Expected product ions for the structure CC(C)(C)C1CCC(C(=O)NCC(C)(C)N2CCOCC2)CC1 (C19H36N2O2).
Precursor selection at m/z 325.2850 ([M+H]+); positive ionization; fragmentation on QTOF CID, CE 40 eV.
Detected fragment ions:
#Product m/z  RA  label
238.217  1.00  C15H28NO+
83.086  0.86  C6H11+
72.081  0.65  C4H10N+
88.076  0.24  C4H10NO+
139.149  0.16  C10H19+
81.070  0.12  C6H9+
97.102  0.12  C7H13+
69.070  0.04  C5H9+
142.123  0.03  C8H16NO+
Collision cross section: 183.4
